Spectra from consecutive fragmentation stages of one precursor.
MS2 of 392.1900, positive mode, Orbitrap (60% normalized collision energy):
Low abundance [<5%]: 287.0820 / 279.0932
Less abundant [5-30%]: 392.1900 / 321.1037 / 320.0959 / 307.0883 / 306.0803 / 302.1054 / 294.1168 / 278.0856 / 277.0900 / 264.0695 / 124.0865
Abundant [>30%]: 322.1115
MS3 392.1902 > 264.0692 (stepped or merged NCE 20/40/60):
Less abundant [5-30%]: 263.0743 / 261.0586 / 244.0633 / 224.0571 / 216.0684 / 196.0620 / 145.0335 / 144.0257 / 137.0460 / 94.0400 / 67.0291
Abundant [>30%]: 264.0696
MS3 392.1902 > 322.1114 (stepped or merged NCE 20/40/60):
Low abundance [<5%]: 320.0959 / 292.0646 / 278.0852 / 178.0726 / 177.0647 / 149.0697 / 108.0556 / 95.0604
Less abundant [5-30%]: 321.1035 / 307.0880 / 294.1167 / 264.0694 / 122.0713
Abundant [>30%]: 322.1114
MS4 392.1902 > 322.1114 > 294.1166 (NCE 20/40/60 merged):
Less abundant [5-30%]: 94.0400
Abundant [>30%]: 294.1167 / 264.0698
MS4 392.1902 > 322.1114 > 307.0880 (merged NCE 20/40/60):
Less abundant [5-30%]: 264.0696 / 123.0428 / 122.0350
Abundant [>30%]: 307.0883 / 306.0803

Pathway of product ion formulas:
C19H24F2N5O2+ -(C8H16O)-> C11H8F2N5O+
C19H24F2N5O2+ -(C5H10)-> C14H14F2N5O2+ -(CO)-> C13H14F2N5O+
C19H24F2N5O2+ -(C5H10)-> C14H14F2N5O2+ -(CH3)-> C13H11F2N5O2+
{"adduct": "[M+H]+", "formula": "C19H23F2N5O2", "smiles": "CC(C)CCN1c2nc(Nc3cc(F)c(O)c(F)c3)ncc2N(C)C(=O)C1C", "name": "BI-D1870"}
